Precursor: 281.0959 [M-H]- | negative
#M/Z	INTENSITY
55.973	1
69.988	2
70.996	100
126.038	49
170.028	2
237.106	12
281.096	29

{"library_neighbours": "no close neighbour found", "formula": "C13H18N2O3S", "neutral_losses": "CO2 (carbon dioxide) to 237.106", "smiles": "CCc1nc(C)c(C(=O)N2CCC(C)(C(=O)O)C2)s1", "instrument": "Orbitrap ID-X, MSn scans merged into one pseudo-MS2", "collision_energy": "merged NCE 20/30/40/60"}
